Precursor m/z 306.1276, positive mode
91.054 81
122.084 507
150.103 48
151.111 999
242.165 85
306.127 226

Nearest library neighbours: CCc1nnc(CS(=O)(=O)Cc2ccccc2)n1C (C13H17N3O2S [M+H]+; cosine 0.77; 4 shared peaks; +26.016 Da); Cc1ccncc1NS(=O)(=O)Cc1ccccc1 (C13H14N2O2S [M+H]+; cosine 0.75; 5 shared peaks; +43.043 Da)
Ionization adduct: [M+H]+
MolecularFormula: C15H19N3O2S
Assigned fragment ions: 150.103 C8H12N3+; 122.084 C7H10N2+; 91.054 C7H7+
In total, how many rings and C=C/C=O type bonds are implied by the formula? 8
Canonical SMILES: n1c(C)ccc(NS(=O)(=O)Cc2ccccc2)c1N(C)C
Title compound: N-[2-(dimethylamino)-6-methylpyridin-3-yl]-1-phenylmethanesulfonamide
Instrument: Bruker timsTOF Pro 2
CE: 20 eV
Collision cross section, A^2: 166.7
